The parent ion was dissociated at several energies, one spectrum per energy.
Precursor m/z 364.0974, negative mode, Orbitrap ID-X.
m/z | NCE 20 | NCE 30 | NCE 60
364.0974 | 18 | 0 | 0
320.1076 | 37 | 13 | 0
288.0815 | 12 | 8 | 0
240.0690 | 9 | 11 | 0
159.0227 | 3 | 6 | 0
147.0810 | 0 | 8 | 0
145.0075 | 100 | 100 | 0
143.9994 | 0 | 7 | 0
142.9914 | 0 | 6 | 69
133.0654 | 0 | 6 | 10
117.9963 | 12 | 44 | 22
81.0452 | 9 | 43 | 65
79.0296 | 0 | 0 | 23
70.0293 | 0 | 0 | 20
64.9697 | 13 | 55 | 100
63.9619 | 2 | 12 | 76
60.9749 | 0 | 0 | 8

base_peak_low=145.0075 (C4H5N2O2S-); base_peak_high=64.9697 (HO2S-)
Note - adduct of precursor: [M-H]-. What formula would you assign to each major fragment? 320.1076 C15H18N3O3S-, 288.0815 C14H14N3O2S-, 240.0690 C11H14NO3S-, 145.0075 C4H5N2O2S-, 142.9914 C4H3N2O2S-, 133.0654 C9H9O-, 117.9963 C3H4NO2S-, 81.0452 C4H5N2-. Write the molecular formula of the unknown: C16H19N3O5S. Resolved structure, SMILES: COc1cccc(C2CCCN2S(=O)(=O)c2cnn(CC(=O)O)c2)c1.
